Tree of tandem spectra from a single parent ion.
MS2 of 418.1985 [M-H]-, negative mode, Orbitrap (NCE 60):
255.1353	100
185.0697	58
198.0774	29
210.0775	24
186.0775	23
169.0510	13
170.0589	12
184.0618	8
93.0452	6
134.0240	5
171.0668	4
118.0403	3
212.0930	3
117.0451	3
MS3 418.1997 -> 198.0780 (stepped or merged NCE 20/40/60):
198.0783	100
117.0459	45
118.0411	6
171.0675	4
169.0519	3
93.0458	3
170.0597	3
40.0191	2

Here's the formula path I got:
C22H24N7O2- -(C12H16N2O2)-> C10H8N5-
Which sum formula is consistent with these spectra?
C22H25N7O2
What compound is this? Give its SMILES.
CCOc1ccccc1NC(=O)N1CCN(c2ccc(Nc3cccnc3)nn2)CC1
